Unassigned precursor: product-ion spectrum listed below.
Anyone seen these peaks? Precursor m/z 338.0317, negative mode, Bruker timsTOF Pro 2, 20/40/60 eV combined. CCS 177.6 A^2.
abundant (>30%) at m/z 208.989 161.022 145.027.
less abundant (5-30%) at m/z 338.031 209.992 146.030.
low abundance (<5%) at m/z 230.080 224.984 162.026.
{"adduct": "[M-H]-", "formula": "C12H12F3NO5S", "rdbe": "6", "groups": "carboxylic acid, sulfonamide, benzene ring, morpholine, trifluoromethyl", "smiles": "O=C(O)C1COCCN1S(=O)(=O)c1ccc(C(F)(F)F)cc1"}
